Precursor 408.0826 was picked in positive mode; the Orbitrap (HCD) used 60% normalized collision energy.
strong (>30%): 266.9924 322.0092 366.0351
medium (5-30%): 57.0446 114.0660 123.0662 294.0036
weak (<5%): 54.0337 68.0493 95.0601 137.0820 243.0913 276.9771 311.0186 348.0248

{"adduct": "[M+H]+", "formula": "C17H19BrFN5O", "groups": "alcohol; benzene ring; imidazole; aryl fluoride; aryl bromide", "smiles": "Cc1nc(-c2cn(CCO)c(-c3ccc(Br)cc3F)n2)n(C(C)C)n1"}
